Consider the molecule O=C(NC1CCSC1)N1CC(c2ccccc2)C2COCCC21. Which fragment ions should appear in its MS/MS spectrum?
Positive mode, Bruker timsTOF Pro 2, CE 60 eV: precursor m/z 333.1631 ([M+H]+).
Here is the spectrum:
77.0393: 8 = C6H5+, 91.0545: 62 = C7H7+, 101.0392: 7 = C8H5+, 103.0549: 12 = C8H7+, 115.0549: 56 = C9H7+, 117.0705: 42 = C9H9+, 127.0550: 26 = C10H7+, 128.0500: 83 = C9H6N+, 128.0627: 87 = C10H8+, 129.0708: 59 = C10H9+, 131.0859: 10 = C10H11+, 141.0708: 100 = C11H9+, 143.0862: 25 = C11H11+, 146.0615: 7 = C9H8NO+, 152.0631: 9 = C12H8+, 153.0710: 24 = C12H9+, 154.0781: 34 = C12H10+, 165.0700: 6, 167.0861: 6 = C13H11+, 182.0609: 5 = C12H8NO+
